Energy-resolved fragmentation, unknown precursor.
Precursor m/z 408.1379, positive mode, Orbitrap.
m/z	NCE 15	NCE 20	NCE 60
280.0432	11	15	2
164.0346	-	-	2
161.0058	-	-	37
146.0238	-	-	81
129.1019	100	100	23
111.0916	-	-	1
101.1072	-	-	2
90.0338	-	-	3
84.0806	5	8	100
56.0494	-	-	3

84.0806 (C5H10N+) becomes the base peak at high energy, while 129.1019 (C6H13N2O+) holds that role at low energy.
1. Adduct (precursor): [M+H]+
2. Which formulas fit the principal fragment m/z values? 280.0432 C16H10NO2S+; 161.0058 C9H5OS+; 146.0238 C8H4NO2+; 129.1019 C6H13N2O+; 84.0806 C5H10N+
3. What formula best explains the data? C22H21N3O3S
4. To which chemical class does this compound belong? Benzothiophenes / 1-benzothiophenes
5. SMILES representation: O=C(NC1CCCCNC1=O)c1ccccc1NC(=O)c1cc2ccccc2s1
6. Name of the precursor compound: ANA-12
